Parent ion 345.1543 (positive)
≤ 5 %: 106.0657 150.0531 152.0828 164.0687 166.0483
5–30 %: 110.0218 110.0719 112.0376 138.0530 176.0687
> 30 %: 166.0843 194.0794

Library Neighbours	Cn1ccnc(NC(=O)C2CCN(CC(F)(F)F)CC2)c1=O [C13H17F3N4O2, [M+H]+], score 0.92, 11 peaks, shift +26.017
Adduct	[M+H]+
Candidate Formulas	C15H19F3N4O2 (+2.9 ppm), C11H26FN4O3PS (+6.7 ppm), C12H23F3N4O2S (-6.9 ppm), C12H20N6O6 (+7.5 ppm); 62 CHNOPSFCl formulas within 10 ppm
Formula	C15H19F3N4O2
Fragments	194.0794 C8H11F3NO+; 176.0687 C8H9F3N+; 166.0843 C7H11F3N+; 166.0483 C6H7F3NO+; 150.0531 C6H7F3N+; 138.0530 C5H7F3N+; 112.0376 C3H5F3N+; 110.0218 C3H3F3N+
Smiles	C(=O)(Nc1ncccc1NC(C)=O)C1CCN(CC(F)(F)F)CC1
Name	N-(3-acetamidopyridin-2-yl)-1-(2,2,2-trifluoroethyl)piperidine-4-carboxamide
Instrument	Bruker timsTOF Pro 2
Collision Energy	40 eV
Ccs	175.8
